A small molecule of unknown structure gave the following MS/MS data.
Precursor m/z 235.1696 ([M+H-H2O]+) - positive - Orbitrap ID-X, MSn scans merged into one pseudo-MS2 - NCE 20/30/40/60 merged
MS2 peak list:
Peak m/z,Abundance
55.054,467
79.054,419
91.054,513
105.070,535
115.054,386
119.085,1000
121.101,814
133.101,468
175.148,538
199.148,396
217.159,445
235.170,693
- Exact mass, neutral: 252.1725
- What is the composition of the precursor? C15H23O2+
- Note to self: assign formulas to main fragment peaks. 175.148 C13H19+, 121.101 C9H13+, 119.085 C9H11+
- Fragment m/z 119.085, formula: C9H11+
- What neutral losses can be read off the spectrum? C2H4O2 (acetic acid) to 175.148
- Based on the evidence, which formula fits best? C15H24O3
- Unsaturation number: 4
- Assign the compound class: Lipids and lipid-like molecules > Fatty Acyls > Fatty acids and conjugates
- functional_groups: carboxylic acid, ketone
- Putative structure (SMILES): C=C(C=CC(CCC(=O)O)C(C)C)CCC(C)=O
